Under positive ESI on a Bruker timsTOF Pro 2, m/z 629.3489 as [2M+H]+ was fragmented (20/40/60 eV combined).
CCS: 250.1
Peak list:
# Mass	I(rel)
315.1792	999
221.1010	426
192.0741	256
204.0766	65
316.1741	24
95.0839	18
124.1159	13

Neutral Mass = 314.1718
Fragments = 315.1792 C15H22F3N4+, 221.1010 C8H12F3N4+, 192.0741 C7H9F3N3+
Formula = C15H21F3N4
Groups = secondary amine; trifluoromethyl
Smiles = FC(F)(F)C1CCc2nnc(CNC3CCCC34CC4)n2C1
Name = N-{[6-(trifluoromethyl)-5H,6H,7H,8H-[1,2,4]triazolo[4,3-a]pyridin-3-yl]methyl}spiro[2.4]heptan-4-amine
